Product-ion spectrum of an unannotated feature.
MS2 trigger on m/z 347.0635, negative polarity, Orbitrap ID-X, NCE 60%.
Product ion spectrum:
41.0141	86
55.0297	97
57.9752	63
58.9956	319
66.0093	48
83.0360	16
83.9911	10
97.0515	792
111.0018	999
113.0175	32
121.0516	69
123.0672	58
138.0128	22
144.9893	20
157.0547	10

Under [M+Cl]-, neutral M equals 347.0635 - 34.9694 = 312.0941 Da.
27 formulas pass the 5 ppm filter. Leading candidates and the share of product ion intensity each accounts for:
C10H16N8S2 +0.5 ppm, 100%
C12H11F3N6O -1.7 ppm, 84%
C9H18ClFN6OS +1.8 ppm, 97%
C8H18FN6O2PS +2.4 ppm, 100%
Tied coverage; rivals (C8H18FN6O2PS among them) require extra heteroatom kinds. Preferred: C10H16N8S2, +0.5 ppm, RDBE 7.
Major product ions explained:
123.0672 C5H7N4-, loss of C5H9ClN4S2
111.0018 C4H3N2S-, loss of C6H13ClN6S
97.0515 C3H5N4-, loss of C7H11ClN4S2
66.0093 C2N3-, loss of C8H16ClN5S2
58.9956 C2H3S-, loss of C8H13ClN8S
55.0297 C2H3N2-, loss of C8H13ClN6S2
41.0141 CHN2-, loss of C9H15ClN6S2
Product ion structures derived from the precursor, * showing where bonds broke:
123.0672 *CCNC(=NC)NC#N
97.0515 *NC(=NC)NC#N
66.0093 *N=C(*)NC#N
These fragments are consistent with Tiotidine, C10H16N8S2 (CN=C(NC#N)NCCSCc1csc(N=C(N)N)n1).
Molecule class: Organoheterocyclic compounds > Azoles > Thiazoles
